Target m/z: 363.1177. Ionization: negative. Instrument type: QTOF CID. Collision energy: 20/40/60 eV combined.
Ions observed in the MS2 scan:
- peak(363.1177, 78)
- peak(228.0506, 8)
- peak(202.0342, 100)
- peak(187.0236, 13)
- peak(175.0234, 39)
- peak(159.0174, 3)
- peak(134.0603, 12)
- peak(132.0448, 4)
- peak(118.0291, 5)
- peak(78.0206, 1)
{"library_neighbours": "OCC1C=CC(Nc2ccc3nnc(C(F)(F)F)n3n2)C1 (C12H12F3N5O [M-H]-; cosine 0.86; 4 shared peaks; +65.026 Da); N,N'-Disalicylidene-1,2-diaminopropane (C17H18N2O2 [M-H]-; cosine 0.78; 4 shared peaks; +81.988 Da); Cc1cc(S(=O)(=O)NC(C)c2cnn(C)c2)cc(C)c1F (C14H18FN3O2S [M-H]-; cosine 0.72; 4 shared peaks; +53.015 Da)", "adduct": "[M-H]-", "formula": "C16H15F3N6O", "smiles": "Oc1ccccc1N1CCN(c2ccc3nnc(C(F)(F)F)n3n2)CC1"}
